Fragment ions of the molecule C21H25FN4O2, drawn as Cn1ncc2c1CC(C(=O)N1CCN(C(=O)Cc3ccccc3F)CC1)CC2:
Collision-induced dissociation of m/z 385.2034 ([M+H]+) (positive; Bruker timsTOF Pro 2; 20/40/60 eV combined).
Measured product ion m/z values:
<pre>
'87.0922' '0.16'
'94.0656' '0.06'
'108.0812' '0.02'
'109.0452' '0.18'
'120.0686' '0.02'
'133.0764' '0.02'
'135.0923' '0.64'
'163.0869' '0.11'
'180.0821' '0.02'
'223.1245' '0.14'
'249.1713' '0.05'
'385.2046' '1.00'
</pre>
